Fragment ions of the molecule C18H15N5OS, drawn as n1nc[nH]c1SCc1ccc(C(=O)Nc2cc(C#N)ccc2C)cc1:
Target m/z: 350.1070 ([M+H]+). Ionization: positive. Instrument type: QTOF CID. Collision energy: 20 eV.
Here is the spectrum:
abundant (>30%)	218.0386 [C10H8N3OS+] / 249.1028 [C16H13N2O+]
less abundant (5-30%)	118.0418 / 157.0402 [C9H5N2O+] / 220.0345 / 231.0925 [C16H11N2+] / 350.1070 [C18H16N5OS+]
low abundance (<5%)	149.0057 [C8H5OS+]
CCS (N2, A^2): 180.6
